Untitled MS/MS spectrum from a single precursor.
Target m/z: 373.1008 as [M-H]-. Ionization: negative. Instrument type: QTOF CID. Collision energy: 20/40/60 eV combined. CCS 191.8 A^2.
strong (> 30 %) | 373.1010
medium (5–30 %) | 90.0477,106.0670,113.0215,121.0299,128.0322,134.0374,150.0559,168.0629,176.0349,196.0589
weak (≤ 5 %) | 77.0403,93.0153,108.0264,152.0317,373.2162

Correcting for [M-H]-, the parent compound comes out at 373.1008 + 1.0073 = 374.1081 Da.
Mass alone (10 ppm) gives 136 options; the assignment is C19H16F2N2O4, error +0.7 ppm, RDBE 12.
Proposed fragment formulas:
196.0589 C10H8F2NO-, loss of C9H7NO3
176.0349 C9H6NO3-, loss of C10H9F2NO
168.0629 C9H8F2N-, loss of C10H7NO4
150.0559 C8H8NO2-, loss of C11H7F2NO2
128.0322 C6H4F2N-, loss of C13H11NO4
121.0299 C7H5O2-, loss of C12H10F2N2O2
113.0215 C6H3F2-, loss of C13H12N2O4
It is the C19H16F2N2O4 compound drawn as O=C(O)c1ccc(CNC(=O)C2CCN(c3cc(F)cc(F)c3)C2=O)cc1.
Without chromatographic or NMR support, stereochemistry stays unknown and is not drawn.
